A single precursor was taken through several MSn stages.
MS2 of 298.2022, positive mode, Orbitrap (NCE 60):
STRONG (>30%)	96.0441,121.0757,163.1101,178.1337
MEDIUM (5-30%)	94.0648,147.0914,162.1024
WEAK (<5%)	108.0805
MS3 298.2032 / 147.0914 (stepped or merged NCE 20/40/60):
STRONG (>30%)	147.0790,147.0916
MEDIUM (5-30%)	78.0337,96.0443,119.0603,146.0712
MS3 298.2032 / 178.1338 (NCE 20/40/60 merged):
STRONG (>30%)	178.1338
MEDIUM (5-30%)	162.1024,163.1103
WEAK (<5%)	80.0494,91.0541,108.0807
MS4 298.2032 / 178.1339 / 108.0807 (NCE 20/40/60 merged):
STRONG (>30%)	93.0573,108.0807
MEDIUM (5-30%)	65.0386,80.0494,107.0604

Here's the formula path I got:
C17H24N5+, minus C8H13N3 gives C9H11N2+
C17H24N5+, minus C7H8N2 gives C10H16N3+
Question: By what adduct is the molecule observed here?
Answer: [M+H]+
Question: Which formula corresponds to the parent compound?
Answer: C17H23N5
Question: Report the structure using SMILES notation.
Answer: CCc1cc(CC)nc(N2CCN(c3ccccn3)CC2)n1
